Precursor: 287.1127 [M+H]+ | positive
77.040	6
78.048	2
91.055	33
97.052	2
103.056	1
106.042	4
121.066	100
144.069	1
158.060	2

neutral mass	286.1066
formula	C14H14N4O3
fragments	121.066 C8H9O+; 91.055 C7H7+; 77.040 C6H5+
diagnostic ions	91.055 = benzyl/tropylium; 77.040 = phenyl
rdbe	10
groups	methoxy, benzene ring
smiles	COc1cccc(Cc2nc(Cc3noc(C)n3)no2)c1
name	5-[(3-methoxyphenyl)methyl]-3-[(5-methyl-1,2,4-oxadiazol-3-yl)methyl]-1,2,4-oxadiazole
instrument	Bruker timsTOF Pro 2
collision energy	40 eV
ccs	221.6
